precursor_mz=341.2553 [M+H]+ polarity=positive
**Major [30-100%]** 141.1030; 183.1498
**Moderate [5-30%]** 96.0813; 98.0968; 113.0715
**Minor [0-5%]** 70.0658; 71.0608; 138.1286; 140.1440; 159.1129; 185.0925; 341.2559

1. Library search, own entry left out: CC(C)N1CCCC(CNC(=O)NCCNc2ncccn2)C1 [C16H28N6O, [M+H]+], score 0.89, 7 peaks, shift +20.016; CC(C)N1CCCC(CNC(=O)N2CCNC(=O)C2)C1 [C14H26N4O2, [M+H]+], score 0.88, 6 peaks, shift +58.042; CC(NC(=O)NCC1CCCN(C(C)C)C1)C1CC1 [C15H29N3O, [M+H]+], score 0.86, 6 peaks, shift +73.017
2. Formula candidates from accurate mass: C17H32N4O3 (+1.7 ppm), C15H34F2N4S (+2.3 ppm), C10H29FN10O2 (+6.2 ppm); 13 CHNOPSFCl formulas within 10 ppm
3. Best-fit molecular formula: C17H32N4O3
4. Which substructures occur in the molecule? tertiary amine, urea, carbamate, piperidine, piperazine
5. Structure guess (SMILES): CCOC(=O)N1CCN(C(=O)NCC2CCCN(C(C)C)C2)CC1
6. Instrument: Bruker timsTOF Pro 2
7. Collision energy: 40 eV
8. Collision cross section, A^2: 175.2
